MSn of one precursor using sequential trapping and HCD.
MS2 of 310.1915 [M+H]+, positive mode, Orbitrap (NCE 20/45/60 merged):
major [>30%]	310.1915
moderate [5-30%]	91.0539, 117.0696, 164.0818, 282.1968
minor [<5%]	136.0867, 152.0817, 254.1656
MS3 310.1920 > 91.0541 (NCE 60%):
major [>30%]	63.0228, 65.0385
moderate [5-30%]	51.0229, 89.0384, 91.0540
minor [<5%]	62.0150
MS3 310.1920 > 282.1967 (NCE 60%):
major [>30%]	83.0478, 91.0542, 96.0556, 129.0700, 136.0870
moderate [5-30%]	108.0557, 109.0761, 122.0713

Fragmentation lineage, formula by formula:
C19H24N3O+ -(C12H17N3O)-> C7H7+
C19H24N3O+ -(CO)-> C18H24N3+
Molecular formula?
C19H23N3O
Molecular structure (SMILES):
c1(CC2CCN(c3nccn(C4CC4)c3=O)CC2)ccccc1
